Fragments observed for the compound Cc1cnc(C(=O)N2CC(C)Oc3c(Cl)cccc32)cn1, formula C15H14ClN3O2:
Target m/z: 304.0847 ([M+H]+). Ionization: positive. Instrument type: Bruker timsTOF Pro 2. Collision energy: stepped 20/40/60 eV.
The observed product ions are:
**<5%** 286.074 [C15H13ClN3O+], 268.108 [C15H14N3O2+], 154.006 [C7H5ClNO+], 111.056
**5-30%** 304.085 [C15H15ClN3O2+], 66.034 [C4H4N+]
**>30%** 121.040 [C6H5N2O+], 93.045 [C5H5N2+]
Collision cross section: 168.8
